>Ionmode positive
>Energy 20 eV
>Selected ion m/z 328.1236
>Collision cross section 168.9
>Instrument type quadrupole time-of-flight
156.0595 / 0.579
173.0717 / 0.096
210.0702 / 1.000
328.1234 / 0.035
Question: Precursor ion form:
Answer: [M+H]+
Question: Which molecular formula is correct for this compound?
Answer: C16H17N5OS
Question: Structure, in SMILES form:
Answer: C=CCn1c(C)nnc1SCCC(=O)Nc1ccccc1C#N
